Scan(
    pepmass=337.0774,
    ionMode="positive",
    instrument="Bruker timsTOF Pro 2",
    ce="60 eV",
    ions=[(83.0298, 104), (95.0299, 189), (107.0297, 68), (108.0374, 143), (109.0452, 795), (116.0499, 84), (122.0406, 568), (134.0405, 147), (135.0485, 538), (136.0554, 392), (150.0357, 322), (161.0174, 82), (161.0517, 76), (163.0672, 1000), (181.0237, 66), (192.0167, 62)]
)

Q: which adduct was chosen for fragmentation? [M+H]+
Which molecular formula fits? C14H13FN4O3S
Resolved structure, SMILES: CCc1nc(CS(=O)(=O)c2nccn2-c2cccc(F)c2)no1
